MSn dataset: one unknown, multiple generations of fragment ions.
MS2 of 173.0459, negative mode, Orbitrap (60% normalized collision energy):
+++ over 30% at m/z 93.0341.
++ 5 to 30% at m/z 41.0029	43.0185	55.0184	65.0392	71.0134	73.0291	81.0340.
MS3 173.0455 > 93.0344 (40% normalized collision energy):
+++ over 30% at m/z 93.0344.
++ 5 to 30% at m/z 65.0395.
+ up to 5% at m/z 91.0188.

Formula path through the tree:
C7H9O5- -(CH4O4)-> C6H5O-
- By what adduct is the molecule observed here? [M-H]-
- Formula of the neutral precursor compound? C7H10O5
- Compound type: Organic oxygen compounds > Organooxygen compounds > Alcohols and polyols
- npclassifier: Shikimates and Phenylpropanoids; Phenolic acids (C6-C1); Shikimic acids and derivatives
- Which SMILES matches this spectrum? O=C(O)C1=CC(O)C(O)C(O)C1
- Name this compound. shikimic acid
- What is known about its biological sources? Prunus avium, Solanum lycopersicum, Saccharomyces cerevisiae, Pteridium aquilinum and others
